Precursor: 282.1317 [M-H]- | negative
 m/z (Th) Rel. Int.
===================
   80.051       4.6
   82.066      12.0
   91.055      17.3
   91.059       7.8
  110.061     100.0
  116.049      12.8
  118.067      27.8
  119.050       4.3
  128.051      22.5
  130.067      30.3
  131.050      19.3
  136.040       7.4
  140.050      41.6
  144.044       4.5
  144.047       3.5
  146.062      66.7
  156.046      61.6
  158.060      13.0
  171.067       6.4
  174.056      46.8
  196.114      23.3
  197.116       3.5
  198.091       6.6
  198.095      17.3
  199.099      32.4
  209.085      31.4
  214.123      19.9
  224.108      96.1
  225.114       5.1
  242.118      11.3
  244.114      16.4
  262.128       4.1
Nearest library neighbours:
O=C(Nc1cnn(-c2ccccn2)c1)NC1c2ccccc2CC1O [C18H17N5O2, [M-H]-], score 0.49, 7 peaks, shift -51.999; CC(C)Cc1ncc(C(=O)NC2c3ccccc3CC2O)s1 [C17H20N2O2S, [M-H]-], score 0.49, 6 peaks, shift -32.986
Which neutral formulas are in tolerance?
C10H17N7O3 (-1.1 ppm), C12H20F3NO3 (-1.9 ppm), C15H19F2NO2 (+2.1 ppm), C12H26ClNO2S (+6.0 ppm), C8H16F3N7O (+7.5 ppm); 17 CHNOPSFCl formulas within 10 ppm
So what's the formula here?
C15H19F2NO2
Product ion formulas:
224.108 C15H14NO-, 174.056 C10H8NO2-, 156.046 C10H6NO-, 146.062 C9H8NO-, 110.061 C6H8NO-
Substance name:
4,4-difluoro-N-[(1S,2R)-2-hydroxy-2,3-dihydro-1H-inden-1-yl]-2,2-dimethylbutanamide
Resolved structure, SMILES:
CC(C)(CC(F)F)C(=O)NC1c2ccccc2CC1O
Which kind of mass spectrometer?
Bruker timsTOF Pro 2
Which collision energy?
40 eV
Collision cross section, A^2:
162.2
